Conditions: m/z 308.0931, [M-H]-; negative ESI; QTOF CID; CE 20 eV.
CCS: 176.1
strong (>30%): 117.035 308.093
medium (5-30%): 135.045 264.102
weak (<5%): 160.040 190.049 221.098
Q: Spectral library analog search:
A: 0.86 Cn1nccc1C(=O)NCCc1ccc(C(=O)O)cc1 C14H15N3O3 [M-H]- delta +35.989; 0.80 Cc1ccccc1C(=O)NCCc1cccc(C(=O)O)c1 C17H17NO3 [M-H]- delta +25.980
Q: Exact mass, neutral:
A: 309.1001
Q: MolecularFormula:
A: C18H15NO4
Q: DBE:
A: 12
Q: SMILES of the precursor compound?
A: O=C(O)c1ccc(CCNC(=O)c2coc3ccccc23)cc1
